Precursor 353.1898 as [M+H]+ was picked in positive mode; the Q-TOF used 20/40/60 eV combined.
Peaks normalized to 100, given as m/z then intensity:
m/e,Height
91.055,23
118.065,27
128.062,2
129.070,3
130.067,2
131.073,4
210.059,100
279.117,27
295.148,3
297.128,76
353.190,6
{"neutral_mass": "352.1821", "formula": "C18H28N2O3S", "smiles": "CC1(C)CC(NCc2cccc(N3CCCS3(=O)=O)c2)C(C)(C)O1"}
